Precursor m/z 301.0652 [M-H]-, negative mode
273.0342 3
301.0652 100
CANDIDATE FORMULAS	C15H14N2O3S (-0.1 ppm), C10H17F2O6P (-2.0 ppm), C18H10F4 (+2.0 ppm), C9H20Cl2N4OS (-3.3 ppm); 31 CHNOPSFCl formulas within 5 ppm
FORMULA	C15H14N2O3S
SMILES	O=C(Nc1nc(-c2ccc3c(c2)OCCO3)cs1)C1CC1
INSTRUMENT	Orbitrap ID-X
COLLISION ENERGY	20% (normalized)
